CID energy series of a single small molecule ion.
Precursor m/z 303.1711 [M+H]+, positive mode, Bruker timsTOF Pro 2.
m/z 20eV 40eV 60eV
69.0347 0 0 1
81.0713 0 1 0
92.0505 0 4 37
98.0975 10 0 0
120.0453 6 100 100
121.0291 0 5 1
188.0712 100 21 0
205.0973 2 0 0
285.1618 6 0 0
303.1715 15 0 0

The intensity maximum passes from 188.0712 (C11H10NO2+) at low energy to 120.0453 (C7H6NO+) at high energy.
{"fragments": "188.0712 C11H10NO2+; 120.0453 C7H6NO+; 92.0505 C6H6N+", "formula": "C17H22N2O3", "smiles": "O=C(NC1CCCCC1O)c1ccc(NC(=O)C2CC2)cc1"}
